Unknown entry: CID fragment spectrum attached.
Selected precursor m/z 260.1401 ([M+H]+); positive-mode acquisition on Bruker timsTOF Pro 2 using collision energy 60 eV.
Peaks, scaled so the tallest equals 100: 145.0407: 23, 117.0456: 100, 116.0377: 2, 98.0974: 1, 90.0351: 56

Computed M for [M+H]+: 260.1401 - 1.0073 = 259.1328
A 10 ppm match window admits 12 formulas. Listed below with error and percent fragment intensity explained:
C11H18FN3O3 -1.5 ppm, 100%
C14H17N3O2 +2.9 ppm, 100%
C7H14FN9O +8.8 ppm, 100%
Parsimony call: C14H17N3O2 (+2.9 ppm, RDBE 8) beats C11H18FN3O3, which covers the fragments equally but needs more heteroatom kinds.
Key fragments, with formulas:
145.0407 C8H5N2O+, loss of C6H13NO
117.0456 C7H5N2+, loss of C7H13NO2
90.0351 C6H4N+, loss of C8H14N2O2
Give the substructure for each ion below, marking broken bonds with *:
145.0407 *C(=O)c1cc2cccnc2[nH]1
117.0456 *c1cc2cccnc2[nH]1
The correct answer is 2-methyl-1-{1H-pyrrolo[2,3-b]pyridine-2-carbonyl}piperidin-3-ol, C14H17N3O2, SMILES CC1C(O)CCCN1C(=O)c1cc2cccnc2[nH]1.
Why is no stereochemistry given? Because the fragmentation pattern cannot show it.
